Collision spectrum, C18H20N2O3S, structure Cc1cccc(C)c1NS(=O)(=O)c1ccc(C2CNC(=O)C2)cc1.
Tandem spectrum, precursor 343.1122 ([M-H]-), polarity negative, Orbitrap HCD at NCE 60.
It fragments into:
s (30-100%): [160.076 [C10H10NO-]]
m (5-30%): [176.071 / 224.038 [C10H10NO3S-]]
w (0-5%): [63.962 [O2S-] / 120.081 [C8H10N-]]
